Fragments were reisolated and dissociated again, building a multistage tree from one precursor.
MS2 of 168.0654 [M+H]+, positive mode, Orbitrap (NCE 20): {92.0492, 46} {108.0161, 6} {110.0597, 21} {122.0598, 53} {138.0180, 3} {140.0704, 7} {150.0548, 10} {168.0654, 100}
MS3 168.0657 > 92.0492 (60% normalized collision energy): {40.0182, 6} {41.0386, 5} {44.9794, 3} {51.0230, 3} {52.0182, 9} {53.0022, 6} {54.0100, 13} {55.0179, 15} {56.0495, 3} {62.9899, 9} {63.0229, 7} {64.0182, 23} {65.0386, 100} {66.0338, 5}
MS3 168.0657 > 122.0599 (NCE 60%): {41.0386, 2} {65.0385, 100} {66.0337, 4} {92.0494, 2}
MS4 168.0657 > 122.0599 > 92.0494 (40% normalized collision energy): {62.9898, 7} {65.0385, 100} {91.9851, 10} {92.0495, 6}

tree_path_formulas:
C8H10NO3+ -(C2H4O3)-> C6H6N+
C8H10NO3+ -(CH2O2)-> C7H8NO+ -(CH2O)-> C6H6N+
{"formula": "C8H9NO3", "smiles": "COc1cc(C)cnc1C(=O)O"}
